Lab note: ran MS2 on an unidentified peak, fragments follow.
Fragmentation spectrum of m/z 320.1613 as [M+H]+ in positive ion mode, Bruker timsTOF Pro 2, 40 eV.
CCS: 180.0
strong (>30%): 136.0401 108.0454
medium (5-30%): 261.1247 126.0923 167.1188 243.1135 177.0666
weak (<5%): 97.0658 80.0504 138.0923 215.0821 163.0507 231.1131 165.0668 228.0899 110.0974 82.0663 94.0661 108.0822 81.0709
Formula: C16H21N3O4
Smiles: CNC(=O)C12CCOCC1CN(C(=O)c1cc(C)nc(O)c1)C2
